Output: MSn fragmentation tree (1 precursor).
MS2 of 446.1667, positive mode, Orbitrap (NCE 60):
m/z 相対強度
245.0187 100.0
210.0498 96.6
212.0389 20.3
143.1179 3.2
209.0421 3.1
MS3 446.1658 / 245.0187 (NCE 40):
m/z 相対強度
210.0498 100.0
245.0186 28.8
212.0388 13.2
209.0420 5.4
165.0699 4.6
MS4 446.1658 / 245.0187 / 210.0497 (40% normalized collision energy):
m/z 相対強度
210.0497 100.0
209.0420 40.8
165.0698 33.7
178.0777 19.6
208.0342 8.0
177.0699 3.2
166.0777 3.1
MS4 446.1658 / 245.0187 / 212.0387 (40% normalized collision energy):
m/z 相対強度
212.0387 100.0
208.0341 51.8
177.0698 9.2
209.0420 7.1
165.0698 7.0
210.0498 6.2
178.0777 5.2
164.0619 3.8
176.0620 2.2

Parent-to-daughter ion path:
C23H29ClN3O2S+, minus C9H19N3O2 gives C14H10ClS+, minus Cl gives C14H10S+
C23H29ClN3O2S+, minus C9H19N3O2 gives C14H10ClS+, minus HS gives C14H9Cl+
ADDUCT	[M+H]+
FORMULA	C23H28ClN3O2S
SMILES	c12ccccc1C(OCCN1CCN(CCC(N)=O)CC1)Cc1cc(Cl)ccc1S2
